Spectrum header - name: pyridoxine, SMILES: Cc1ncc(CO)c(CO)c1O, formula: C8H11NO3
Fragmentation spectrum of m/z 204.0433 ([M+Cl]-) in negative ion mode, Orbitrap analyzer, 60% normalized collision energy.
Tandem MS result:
44.9977 23
107.0372 26 C6H5NO-
108.0450 65 C6H6NO-
121.0528 34 C7H7NO-
122.0607 100 C7H8NO-
